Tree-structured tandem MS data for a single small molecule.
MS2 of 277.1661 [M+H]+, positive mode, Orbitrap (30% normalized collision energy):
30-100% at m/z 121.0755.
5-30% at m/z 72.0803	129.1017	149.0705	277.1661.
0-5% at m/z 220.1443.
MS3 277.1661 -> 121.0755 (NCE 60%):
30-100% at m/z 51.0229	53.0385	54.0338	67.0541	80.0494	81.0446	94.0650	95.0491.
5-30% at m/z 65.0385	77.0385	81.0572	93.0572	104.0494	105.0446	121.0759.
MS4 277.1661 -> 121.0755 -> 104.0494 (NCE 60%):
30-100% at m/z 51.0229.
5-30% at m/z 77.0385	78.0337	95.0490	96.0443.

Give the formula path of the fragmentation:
C14H21N4O2+ -(C7H12N2O2)-> C7H9N2+ -(H3N)-> C7H6N+
What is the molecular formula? C14H20N4O2. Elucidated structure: CC1CN(C(=O)C2CCCc3[nH]ncc32)CC(=O)N1C.
